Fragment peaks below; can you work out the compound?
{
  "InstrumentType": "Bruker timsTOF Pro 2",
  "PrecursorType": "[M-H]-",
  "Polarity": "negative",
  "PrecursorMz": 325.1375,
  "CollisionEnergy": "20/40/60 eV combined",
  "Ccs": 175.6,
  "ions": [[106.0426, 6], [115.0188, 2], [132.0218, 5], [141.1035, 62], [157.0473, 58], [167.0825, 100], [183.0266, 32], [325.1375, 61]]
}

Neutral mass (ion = [M-H]-): 325.1375 + 1.0073 = 326.1448 Da.
Elemental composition C16H20F2N2O3 (+1.8 ppm, RDBE 7), picked from 42 formulas within 10 ppm.
Fragment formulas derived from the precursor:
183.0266 C9H5F2O2-, loss of C7H14N2O
167.0825 C8H11N2O2-, loss of C8H8F2O
157.0473 C8H7F2O-, loss of C8H12N2O2
141.1035 C7H13N2O-, loss of C9H6F2O2
132.0218 C8H4O2-, loss of C8H15F2N2O
106.0426 C7H6O-, loss of C9H13F2N2O2
Fragment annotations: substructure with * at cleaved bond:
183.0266 *C(=O)Cc1ccc(OC(F)F)cc1
167.0825 *C(=O)NC1(C(N)=O)CCCCC1
157.0473 *Cc1ccc(OC(F)F)cc1
141.1035 *NC1(C(N)=O)CCCCC1
This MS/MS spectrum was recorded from NC(=O)C1(NC(=O)Cc2ccc(OC(F)F)cc2)CCCCC1, which has the formula C16H20F2N2O3.
